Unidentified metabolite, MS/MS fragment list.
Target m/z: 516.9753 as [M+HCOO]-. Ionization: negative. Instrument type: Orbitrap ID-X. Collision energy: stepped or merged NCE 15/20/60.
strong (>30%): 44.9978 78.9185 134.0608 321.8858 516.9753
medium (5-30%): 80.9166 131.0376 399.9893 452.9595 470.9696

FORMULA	C21H18Br2N2O
SMILES	OC(CNc1ccccc1)Cn1c2ccc(Br)cc2c2cc(Br)ccc21
NAME	P7C3
